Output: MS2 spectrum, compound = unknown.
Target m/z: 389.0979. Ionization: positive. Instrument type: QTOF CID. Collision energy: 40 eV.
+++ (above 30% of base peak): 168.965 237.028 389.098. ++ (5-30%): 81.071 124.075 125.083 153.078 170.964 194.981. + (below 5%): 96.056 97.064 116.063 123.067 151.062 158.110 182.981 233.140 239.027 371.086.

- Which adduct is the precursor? [M+H]+
- From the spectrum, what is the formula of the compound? C18H21BrN4O
- Best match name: 7-[1-(3-bromophenyl)cyclohexanecarbonyl]-5H,6H,7H,8H-[1,2,4]triazolo[1,5-a]pyrazine
- Putative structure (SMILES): O=C(N1CCn2ncnc2C1)C1(c2cccc(Br)c2)CCCCC1
